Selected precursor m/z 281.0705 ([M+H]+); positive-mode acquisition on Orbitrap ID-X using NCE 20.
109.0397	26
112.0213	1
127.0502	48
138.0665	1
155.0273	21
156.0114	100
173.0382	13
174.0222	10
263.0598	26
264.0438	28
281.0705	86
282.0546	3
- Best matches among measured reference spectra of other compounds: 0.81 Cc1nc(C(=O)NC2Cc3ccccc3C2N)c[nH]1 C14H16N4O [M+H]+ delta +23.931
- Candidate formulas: C11H12N4O3S (+0.8 ppm), C7H15ClF2N2O5 (-1.9 ppm), C6H15F3N4OS2 (-2.6 ppm), C11H10ClFN6 (-2.6 ppm), C9H14FN2O5P (+2.8 ppm); 20 CHNOPSFCl formulas within 5 ppm
- Molecular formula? C11H12N4O3S
- Which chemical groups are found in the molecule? carboxylic acid; amide; pyrazole; thiazole
- Candidate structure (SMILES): O=C(NCc1nc(C)c(C(=O)O)s1)c1cc(C)[nH]n1
